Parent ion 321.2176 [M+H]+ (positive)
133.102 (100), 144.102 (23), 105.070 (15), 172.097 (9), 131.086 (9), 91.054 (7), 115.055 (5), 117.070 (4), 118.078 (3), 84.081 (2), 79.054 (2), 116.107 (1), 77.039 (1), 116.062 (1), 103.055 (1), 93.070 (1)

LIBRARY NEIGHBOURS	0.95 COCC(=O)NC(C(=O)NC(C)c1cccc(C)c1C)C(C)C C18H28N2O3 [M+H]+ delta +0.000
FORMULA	C18H28N2O3
FRAGMENTS	144.102 C7H14NO2+; 133.102 C10H13+; 105.070 C8H9+
DIAGNOSTIC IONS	91.054 = benzyl/tropylium
GROUPS	amide; methoxy; benzene ring
SMILES	COCC(=O)NC(C(=O)NC(C)c1cc(C)ccc1C)C(C)C
INSTRUMENT	Bruker timsTOF Pro 2
COLLISION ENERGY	20/40/60 eV combined
CCS	182.1
